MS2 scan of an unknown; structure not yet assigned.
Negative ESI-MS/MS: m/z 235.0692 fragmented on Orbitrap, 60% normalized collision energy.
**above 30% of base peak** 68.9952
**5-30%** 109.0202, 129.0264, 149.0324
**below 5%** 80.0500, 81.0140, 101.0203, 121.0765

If [M-H]- is correct, the neutral compound is 235.0692 + 1.0073 = 236.0765 Da.
Formula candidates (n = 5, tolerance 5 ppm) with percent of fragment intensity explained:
C7H16N4OS2 -0.3 ppm, 19%
C12H10F2N2O +1.5 ppm, 21%
C9H11F3N2O2 -3.3 ppm, 100%
C9H11F3N2O2 explains m/z 68.9952 as CF3-, a fragment for which C12H10F2N2O has no subformula.
The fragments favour C9H11F3N2O2 (-3.3 ppm; RDBE 4).
Consistent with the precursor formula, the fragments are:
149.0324 C5H4F3N2-, loss of C4H6O2
129.0264 C5H3F2N2-, loss of C4H7FO2
109.0202 C5H2FN2-, loss of C4H8F2O2
68.9952 CF3-, loss of C8H10N2O2
Proposed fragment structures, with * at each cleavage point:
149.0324 *n1cc(C)c(C(F)(F)F)n1
68.9952 *C(F)(F)F
Annotation: Cc1cn(C(C)(C)C(=O)O)nc1C(F)(F)F, C9H11F3N2O2
